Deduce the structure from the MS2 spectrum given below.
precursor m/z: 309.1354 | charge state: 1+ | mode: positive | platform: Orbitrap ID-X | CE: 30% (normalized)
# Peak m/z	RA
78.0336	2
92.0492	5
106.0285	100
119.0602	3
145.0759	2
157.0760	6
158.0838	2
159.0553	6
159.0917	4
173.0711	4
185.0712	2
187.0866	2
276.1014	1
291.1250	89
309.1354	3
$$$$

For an [M+H]+ ion, the uncharged species has mass 309.1354 - 1.0073 = 308.1281 Da.
Got 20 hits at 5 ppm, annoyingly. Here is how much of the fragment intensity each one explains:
C14H17FN4O3 -1.1 ppm, 100%
C8H18FN8O2P +2.2 ppm, 100%
C17H16N4O2 +2.6 ppm, 100%
C15H21N2O3P -2.8 ppm, 100%
Result: C17H16N4O2 (+2.6 ppm, RDBE 12). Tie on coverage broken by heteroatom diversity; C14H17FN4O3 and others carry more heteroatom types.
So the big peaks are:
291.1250 C17H15N4O+, loss of water (H2O)
173.0711 C10H9N2O+, loss of C7H8N2O
159.0917 C10H11N2+, loss of C7H6N2O2
157.0760 C10H9N2+, loss of C7H8N2O2
106.0285 C6H4NO+, loss of C11H13N3O
Fragment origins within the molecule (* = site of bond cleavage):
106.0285 *C(=O)c1cccnc1
Answer: nifenazone; C17H16N4O2; Cc1c(NC(=O)c2cccnc2)c(=O)n(-c2ccccc2)n1C
